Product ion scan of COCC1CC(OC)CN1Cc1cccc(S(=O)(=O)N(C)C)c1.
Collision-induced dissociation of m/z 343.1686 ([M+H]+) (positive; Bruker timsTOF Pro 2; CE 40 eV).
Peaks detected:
- 343.1687: 2
- 311.1436: 13
- 279.1174: 5
- 198.0596: 25
- 170.0975: 4
- 155.0173: 72
- 150.0926: 8
- 149.0846: 2
- 144.1031: 2
- 127.0220: 2
- 114.0923: 3
- 112.0764: 2
- 91.0548: 100
- 82.0658: 2
- 80.0503: 6
